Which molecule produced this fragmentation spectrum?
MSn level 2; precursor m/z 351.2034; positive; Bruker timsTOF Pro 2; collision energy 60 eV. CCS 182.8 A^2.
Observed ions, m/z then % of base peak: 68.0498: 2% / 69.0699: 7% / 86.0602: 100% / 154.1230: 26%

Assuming [M+H]+, subtracting the adduct gives 351.2034 - 1.0073 = 350.1961 Da for the neutral.
Elemental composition C17H26N4O4 (+2.1 ppm, RDBE 7), picked from 34 formulas within 10 ppm.
Fragments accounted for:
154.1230 C9H16NO+, loss of C8H11N3O3
86.0602 C4H8NO+, loss of C13H19N3O3
69.0699 C5H9+, loss of C12H18N4O4
Hence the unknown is Cc1noc(COC2CN(C(=O)C3COCCN3C3CCCC3)C2)n1, corresponding to C17H26N4O4.
